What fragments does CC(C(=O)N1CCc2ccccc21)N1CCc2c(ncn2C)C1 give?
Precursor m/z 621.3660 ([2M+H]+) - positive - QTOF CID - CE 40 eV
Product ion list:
| m/z | Intensität |
| :-: | :-: |
| 109.0754 | 8 |
| 110.0938 | 3 |
| 164.1185 | 15 |
| 311.1865 | 100 |
